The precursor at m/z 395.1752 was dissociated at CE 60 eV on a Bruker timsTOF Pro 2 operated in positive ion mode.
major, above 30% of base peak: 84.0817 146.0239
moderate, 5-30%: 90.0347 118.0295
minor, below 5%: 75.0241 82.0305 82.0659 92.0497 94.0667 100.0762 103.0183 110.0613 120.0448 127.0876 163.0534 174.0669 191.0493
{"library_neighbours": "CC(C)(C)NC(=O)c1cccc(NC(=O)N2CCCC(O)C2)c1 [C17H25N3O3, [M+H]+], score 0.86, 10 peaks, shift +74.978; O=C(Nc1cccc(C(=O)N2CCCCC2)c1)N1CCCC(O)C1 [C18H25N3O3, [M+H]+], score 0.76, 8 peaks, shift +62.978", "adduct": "[M+H]+", "candidate_formulas": "C18H26N4O4S (+1.1 ppm), C12H29Cl2FN6O3 (+4.3 ppm), C12H28F2N4O6S (-4.7 ppm); 110 CHNOPSFCl formulas within 10 ppm", "formula": "C18H26N4O4S", "fragments": "146.0239 C8H4NO2+; 118.0295 C7H4NO+; 110.0613 C6H8NO+; 94.0667 C6H8N+; 92.0497 C6H6N+; 90.0347 C6H4N+; 84.0817 C5H10N+; 82.0659 C5H8N+", "name": "N-(3-carbamoylphenyl)-3-(cyclopentylsulfamoyl)piperidine-1-carboxamide", "smiles": "C(N)(=O)c1cccc(NC(=O)N2CCCC(S(=O)(=O)NC3CCCC3)C2)c1"}
